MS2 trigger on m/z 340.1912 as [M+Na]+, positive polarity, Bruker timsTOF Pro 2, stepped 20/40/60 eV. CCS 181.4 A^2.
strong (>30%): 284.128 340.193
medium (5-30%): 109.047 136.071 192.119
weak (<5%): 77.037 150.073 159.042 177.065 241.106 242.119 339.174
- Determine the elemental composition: C17H24FN5
- Structure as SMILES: CC(C)(C)n1nnnc1CN(Cc1cccc(F)c1)C1CCC1
- Name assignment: N-[(1-tert-butyl-1H-1,2,3,4-tetrazol-5-yl)methyl]-N-[(3-fluorophenyl)methyl]cyclobutanamine
